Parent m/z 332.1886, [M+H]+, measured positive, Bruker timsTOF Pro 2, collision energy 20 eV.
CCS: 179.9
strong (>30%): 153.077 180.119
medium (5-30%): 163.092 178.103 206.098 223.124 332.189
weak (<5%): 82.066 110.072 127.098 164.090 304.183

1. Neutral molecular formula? C17H22FN5O
2. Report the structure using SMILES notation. N(Cc1cn(CC)nn1)C(=O)N1CCC(C)C1c1cccc(F)c1
